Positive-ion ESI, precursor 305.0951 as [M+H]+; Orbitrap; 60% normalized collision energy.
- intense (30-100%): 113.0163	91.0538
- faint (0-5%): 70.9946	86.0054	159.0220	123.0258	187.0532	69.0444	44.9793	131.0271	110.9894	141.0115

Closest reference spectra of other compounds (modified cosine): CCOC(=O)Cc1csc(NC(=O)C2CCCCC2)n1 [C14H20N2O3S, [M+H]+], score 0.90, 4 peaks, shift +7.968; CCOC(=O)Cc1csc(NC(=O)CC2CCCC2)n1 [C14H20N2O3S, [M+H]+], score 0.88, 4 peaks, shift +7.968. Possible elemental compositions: C13H18F2N2S2 (-0.4 ppm), C15H16N2O3S (-1.1 ppm), C15H13F5O (-2.7 ppm); 32 CHNOPSFCl formulas within 5 ppm. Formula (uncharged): C15H16N2O3S. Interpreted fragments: 113.0163 C4H5N2S+, 91.0538 C7H7+. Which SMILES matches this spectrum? c1ccccc1CC(=O)Nc1nc(CC(=O)OCC)cs1.
